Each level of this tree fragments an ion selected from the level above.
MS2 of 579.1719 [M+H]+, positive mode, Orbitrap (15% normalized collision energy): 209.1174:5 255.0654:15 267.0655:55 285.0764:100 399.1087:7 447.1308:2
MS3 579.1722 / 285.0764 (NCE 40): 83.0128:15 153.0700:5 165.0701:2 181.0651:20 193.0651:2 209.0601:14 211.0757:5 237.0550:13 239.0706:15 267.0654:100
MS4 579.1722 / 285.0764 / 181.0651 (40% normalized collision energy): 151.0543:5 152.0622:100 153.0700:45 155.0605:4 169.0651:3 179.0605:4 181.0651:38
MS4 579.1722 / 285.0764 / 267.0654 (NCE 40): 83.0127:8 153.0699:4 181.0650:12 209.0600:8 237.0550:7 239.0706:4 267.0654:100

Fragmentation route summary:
C27H31O14+, minus C11H18O9 gives C16H13O5+, minus H2O gives C16H11O4+
FORMULA	C27H30O14
CLASS	Anthraquinones
NAME	damnacanthol-3-O-beta-primeveroside
SMILES	COc1c(CO)c(OC2OC(COC3OCC(O)C(O)C3O)C(O)C(O)C2O)cc2c1C(=O)c1ccccc1C2=O
MAIN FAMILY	Rubiaceae
